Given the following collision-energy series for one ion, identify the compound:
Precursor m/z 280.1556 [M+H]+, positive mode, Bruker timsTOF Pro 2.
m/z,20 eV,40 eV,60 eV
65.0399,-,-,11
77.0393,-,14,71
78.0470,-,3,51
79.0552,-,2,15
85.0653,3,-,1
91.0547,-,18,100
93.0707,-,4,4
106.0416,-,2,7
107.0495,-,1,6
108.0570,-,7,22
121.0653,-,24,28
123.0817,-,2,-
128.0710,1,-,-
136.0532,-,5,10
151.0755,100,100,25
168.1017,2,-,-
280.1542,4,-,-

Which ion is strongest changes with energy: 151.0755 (C9H11O2+) at the low end, 91.0547 (C7H7+) at the high end.
{"fragments": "151.0755 C9H11O2+; 121.0653 C8H9O+; 108.0570 C7H8O+; 91.0547 C7H7+; 79.0552 C6H7+; 78.0470 C6H6+; 77.0393 C6H5+; 65.0399 C5H5+", "formula": "C15H21NO4", "smiles": "c1c(OC)cc(CNC(=O)C2CCOCC2)cc1OC"}
